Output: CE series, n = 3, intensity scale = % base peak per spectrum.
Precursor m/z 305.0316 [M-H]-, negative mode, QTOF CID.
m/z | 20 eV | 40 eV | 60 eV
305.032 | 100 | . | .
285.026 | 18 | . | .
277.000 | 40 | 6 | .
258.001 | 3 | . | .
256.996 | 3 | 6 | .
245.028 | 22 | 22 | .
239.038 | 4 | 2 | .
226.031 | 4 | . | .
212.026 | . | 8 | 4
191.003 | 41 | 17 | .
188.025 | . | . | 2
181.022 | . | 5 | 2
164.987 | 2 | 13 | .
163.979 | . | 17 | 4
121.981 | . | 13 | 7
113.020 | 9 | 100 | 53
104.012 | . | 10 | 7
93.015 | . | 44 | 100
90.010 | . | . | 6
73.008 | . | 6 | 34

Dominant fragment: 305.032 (C13H7F2N4OS-) at low energy, 93.015 (C6H2F-) at high energy.
Key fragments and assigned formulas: 285.026 C13H6FN4OS-, 277.000 C11H3F2N4OS-, 245.028 C11H3F2N4O-, 191.003 C7H3N4OS-, 164.987 C5HN4OS-, 163.979 C5N4OS-, 121.981 C4N3S-, 113.020 C6H3F2-
Formula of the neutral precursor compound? C13H8F2N4OS
Which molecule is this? N-{5-cyano-2H,3H-imidazo[2,1-b][1,3]thiazol-6-yl}-2,3-difluorobenzamide
Propose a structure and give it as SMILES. Fc1c(F)cccc1C(=O)Nc1nc2n(c1C#N)CCS2
